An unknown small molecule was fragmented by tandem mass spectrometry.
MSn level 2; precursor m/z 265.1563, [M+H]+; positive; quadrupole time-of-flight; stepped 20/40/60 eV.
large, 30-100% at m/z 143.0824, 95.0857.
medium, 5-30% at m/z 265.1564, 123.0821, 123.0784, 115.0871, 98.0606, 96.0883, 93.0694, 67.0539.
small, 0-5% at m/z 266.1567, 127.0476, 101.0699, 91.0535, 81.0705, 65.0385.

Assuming [M+H]+, subtracting the adduct gives 265.1563 - 1.0073 = 264.1490 Da for the neutral.
Filtering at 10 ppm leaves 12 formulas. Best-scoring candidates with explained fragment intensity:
C11H21FN2O4 +1.8 ppm, 82%
C7H20N8OS +3.6 ppm, 89%
C14H20N2O3 +6.2 ppm, 90%
C11H24N2O3S -6.6 ppm, 79%
C9H18F2N6O -7.5 ppm, 91%
Parsimony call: C14H20N2O3 (+6.2 ppm, RDBE 6) beats C9H18F2N6O, which covers the fragments equally but needs more heteroatom kinds.
Assigned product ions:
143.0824 C6H11N2O2+, loss of C8H10O
115.0871 C5H11N2O+, loss of C9H10O2
95.0857 C7H11+, loss of C7H10N2O3
93.0694 C7H9+, loss of C7H12N2O3
67.0539 C5H7+, loss of C9H14N2O3
Confirmed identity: N-(2,5-dioxopyrrolidin-3-yl)-N-ethylcyclohept-1-ene-1-carboxamide, C14H20N2O3, CCN(C(=O)C1=CCCCCC1)C1CC(=O)NC1=O
